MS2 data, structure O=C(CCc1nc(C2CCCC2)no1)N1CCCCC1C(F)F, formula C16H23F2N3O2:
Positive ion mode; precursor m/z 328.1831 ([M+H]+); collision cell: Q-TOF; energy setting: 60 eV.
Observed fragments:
136.0941 / 100 = C6H12F2N+
83.0611 / 39 = C4H7N2+
134.0780 / 34 = C6H10F2N+
162.0729 / 27 = C7H10F2NO+
99.0611 / 20 = C6H8F+
190.1046 / 19 = C9H14F2NO+
80.0313 / 19 = C2H4F2N+
79.0547 / 14 = C6H7+
137.0712 / 13 = C7H9N2O+
111.0925 / 11 = C6H11N2+
94.0658 / 10
162.1096 / 9 = C8H14F2N+
116.0879 / 9 = C6H11FN+
109.0400 / 8 = C5H5N2O+
77.0393 / 8
119.0671 / 6 = C6H9F2+
Collision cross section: 176.9
